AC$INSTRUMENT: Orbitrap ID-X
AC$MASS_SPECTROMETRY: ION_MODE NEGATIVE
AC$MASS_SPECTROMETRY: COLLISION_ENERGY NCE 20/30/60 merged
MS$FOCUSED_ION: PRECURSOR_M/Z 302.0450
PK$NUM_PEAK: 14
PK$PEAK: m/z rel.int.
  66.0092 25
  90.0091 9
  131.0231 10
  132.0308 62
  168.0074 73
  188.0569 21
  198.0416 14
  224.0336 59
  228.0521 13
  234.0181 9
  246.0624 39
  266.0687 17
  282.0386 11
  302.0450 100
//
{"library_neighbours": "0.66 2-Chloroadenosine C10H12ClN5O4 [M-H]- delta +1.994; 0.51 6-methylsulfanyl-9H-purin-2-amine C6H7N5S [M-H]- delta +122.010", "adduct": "[M-H]-", "candidate_formulas": "C9H15ClFNO7 (+0.6 ppm), C8H13ClF3N5S (-3.1 ppm), C10H11ClFN5O3 (-3.9 ppm); 30 CHNOPSFCl formulas within 5 ppm", "formula": "C10H11ClFN5O3", "smiles": "Nc1nc(Cl)nc2c1ncn2C1OC(CO)C(O)C1F", "name": "Clofarabine"}
